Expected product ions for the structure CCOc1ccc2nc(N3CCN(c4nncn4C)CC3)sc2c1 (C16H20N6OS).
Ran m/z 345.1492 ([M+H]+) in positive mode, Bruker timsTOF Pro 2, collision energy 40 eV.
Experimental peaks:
tall (30-100%)	125.0831 [C5H9N4+]; 221.0756 [C11H13N2OS+]; 247.0911 [C13H15N2OS+]
medium (5-30%)	151.0989 [C7H11N4+]; 193.0444 [C9H9N2OS+]; 218.0517; 219.0597 [C11H11N2OS+]; 345.1500 [C16H21N6OS+]
